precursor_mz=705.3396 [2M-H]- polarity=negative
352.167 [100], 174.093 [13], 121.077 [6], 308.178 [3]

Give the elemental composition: C20H23N3O3
Which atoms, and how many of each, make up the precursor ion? C40H45N6O6-
Note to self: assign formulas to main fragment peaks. 352.167 C20H22N3O3-; 174.093 C11H12NO-; 121.077 C7H9N2-
Compound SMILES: Cn1cncc1C1CN(C(=O)C2CC(c3ccccc3)C2)CC1C(=O)O
Instrument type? Bruker timsTOF Pro 2
Energy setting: stepped 20/40/60 eV
CCS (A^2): 270.7
